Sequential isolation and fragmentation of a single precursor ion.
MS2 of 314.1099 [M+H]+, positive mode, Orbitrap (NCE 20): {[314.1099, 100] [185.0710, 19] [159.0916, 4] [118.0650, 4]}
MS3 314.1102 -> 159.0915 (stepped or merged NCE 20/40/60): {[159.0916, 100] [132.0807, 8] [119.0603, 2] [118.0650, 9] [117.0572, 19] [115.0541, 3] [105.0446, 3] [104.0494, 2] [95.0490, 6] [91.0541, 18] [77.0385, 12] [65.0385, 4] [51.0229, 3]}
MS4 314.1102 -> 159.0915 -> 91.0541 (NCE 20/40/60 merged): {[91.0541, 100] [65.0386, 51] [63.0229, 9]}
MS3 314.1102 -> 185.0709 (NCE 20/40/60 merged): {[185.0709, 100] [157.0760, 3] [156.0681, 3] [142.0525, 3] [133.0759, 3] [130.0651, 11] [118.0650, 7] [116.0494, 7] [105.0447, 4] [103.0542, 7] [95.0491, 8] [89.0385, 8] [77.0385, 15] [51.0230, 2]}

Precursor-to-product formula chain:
C17H14F2N3O+ -(C7H3F2NO)-> C10H11N2+
C17H14F2N3O+ -(C6H5F2N)-> C11H9N2O+
FORMULA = C17H13F2N3O
SMILES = Cc1c(C(=O)Nc2cc(F)cc(F)c2)cnn1-c1ccccc1
